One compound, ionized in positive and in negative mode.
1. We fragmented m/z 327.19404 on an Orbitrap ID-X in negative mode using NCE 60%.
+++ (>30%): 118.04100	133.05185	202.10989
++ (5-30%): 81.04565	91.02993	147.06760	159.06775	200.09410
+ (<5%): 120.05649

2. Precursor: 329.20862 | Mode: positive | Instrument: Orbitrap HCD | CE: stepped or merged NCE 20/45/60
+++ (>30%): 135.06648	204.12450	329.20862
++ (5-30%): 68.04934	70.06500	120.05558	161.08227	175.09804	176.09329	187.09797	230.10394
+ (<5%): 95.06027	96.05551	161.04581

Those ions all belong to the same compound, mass 328.2013 from 327.19404 as [M-H]-; 328.2013 from 329.20862 as [M+H]+.
FORMULA	C17H24N6O
FRAGMENTS	from the [M+H]+ precursor, 230.10394 C11H12N5O+, 204.12450 C10H14N5+, 175.09804 C9H11N4+, 135.06648 C6H7N4+, 120.05558 C6H6N3+
SMILES	CC1CCCC1NC(=O)N1CCC(Nc2ccc3nccn3n2)C1
